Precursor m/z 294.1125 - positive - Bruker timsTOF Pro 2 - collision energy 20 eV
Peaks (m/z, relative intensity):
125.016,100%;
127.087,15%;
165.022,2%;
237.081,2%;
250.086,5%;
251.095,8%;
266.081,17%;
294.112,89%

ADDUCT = [M+H]+
FORMULA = C13H16ClN5O
DIAGNOSTIC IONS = 125.016 = chlorobenzyl
SMILES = Clc1cccc(Cn2nnnc2N2CCCOCC2)c1
